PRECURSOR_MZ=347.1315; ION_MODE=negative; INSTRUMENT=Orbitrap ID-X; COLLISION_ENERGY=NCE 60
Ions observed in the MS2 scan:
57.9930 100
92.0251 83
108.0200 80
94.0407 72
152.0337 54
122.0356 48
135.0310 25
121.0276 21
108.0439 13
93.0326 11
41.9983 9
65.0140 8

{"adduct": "[M-H]-", "neutral_mass": "348.1398", "fragments": "152.0337 C5H4N4O2-; 135.0310 C5H3N4O-; 122.0356 C5H4N3O-; 121.0276 C5H3N3O-; 108.0200 C4H2N3O-; 94.0407 C4H4N3-; 92.0251 C4H2N3-; 57.9930 CNO2-", "formula": "C17H18F2N4O2", "class": "Organoheterocyclic compounds > Diazines > Pyrimidines and pyrimidine derivatives", "smiles": "c1nc(NC2(c3ccccc3)CCC(F)(F)CC2)ncc1C(=O)NO"}
